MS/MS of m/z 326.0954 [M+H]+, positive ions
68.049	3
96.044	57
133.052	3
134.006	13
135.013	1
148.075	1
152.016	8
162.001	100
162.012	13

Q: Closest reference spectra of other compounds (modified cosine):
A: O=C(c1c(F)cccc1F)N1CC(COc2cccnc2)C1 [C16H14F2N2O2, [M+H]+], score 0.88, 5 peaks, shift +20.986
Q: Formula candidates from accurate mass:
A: C17H15N3O2S (-1.2 ppm), C13H18ClF2NO4 (-3.4 ppm), C11H21Cl2N5S (-4.1 ppm); 34 CHNOPSFCl formulas within 5 ppm
Q: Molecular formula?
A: C17H15N3O2S
Q: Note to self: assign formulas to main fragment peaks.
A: 162.001 C8H4NOS+, 134.006 C7H4NS+, 133.052 C8H7NO+, 96.044 C5H6NO+
Q: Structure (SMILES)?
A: O=C(c1ccc2ncsc2c1)N1CC(COc2cccnc2)C1
Q: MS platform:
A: Orbitrap ID-X
Q: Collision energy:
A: NCE 60%
